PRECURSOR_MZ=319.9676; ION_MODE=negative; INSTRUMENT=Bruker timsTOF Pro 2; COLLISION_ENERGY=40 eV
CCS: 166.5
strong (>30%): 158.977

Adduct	[M-H]-
Neutral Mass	320.9742
Candidate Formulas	C8H7F4NO4S2 (-1.2 ppm), C10H9Cl2N3O3S (+2.2 ppm), C9H3F4N5S2 (-5.4 ppm), C10H8FNO6S2 (-8.8 ppm); 70 CHNOPSFCl formulas within 10 ppm
Formula	C10H9Cl2N3O3S
Groups	sulfonamide, benzene ring, aryl chloride
Smiles	Cc1nc(NS(=O)(=O)Cc2ccc(Cl)cc2Cl)no1
